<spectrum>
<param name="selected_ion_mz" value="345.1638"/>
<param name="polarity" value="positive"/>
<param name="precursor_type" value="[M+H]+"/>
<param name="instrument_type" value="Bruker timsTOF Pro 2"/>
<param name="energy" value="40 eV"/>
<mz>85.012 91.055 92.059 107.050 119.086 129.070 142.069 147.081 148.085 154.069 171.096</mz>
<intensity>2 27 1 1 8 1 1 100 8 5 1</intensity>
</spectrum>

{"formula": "C19H24N2O2S", "smiles": "CC(C)c1nc(CCNC(=O)C2(C)CCOc3ccccc32)cs1"}
